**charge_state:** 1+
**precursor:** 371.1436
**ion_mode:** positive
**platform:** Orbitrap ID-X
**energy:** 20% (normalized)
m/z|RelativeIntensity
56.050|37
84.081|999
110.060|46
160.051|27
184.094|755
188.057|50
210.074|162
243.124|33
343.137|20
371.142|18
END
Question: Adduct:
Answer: [M+H]+
Question: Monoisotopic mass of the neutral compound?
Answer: 370.1365
Question: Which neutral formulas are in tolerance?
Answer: C15H17F3N6O2 (-0.5 ppm), C15H25F2O6P (+1.7 ppm), C11H27N6O2PS2 (-3.1 ppm), C14H21F3N2O6 (+3.1 ppm); 53 CHNOPSFCl formulas within 5 ppm
Question: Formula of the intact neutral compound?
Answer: C15H17F3N6O2
Question: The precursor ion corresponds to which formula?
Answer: C15H18F3N6O2+
Question: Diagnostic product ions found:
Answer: 84.081 = tetrahydropyridinium (piperidine type)
Question: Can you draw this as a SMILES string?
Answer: O=C(Nc1ccc(-n2cnnn2)cc1)N1CCCC(OCC(F)(F)F)C1
